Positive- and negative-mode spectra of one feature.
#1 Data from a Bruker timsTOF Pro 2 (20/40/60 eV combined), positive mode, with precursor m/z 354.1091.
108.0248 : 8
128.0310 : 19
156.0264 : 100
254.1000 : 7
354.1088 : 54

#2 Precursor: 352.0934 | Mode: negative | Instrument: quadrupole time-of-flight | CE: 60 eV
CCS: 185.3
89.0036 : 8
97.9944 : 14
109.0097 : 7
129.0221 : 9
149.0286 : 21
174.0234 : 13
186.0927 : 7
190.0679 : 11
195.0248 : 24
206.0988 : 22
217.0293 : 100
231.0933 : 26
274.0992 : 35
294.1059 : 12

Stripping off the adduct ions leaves 353.1018 from 354.1091 as [M+H]+; 353.1007 from 352.0934 as [M-H]-.
- Formula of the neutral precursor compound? C16H17F2N3O2S
- Interpreted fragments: from the [M-H]- precursor, 206.0988 C12H13FNO-; 190.0679 C11H9FNO-; 186.0927 C12H12NO-; 149.0286 C8H4FNO-; 97.9944 C3H2N2S-
- Give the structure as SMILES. CC(C)(C)CC(=O)Nc1c(F)cc(C(=O)Nc2nccs2)cc1F
- Proposed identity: 4-(3,3-dimethylbutanamido)-3,5-difluoro-N-(1,3-thiazol-2-yl)benzamide
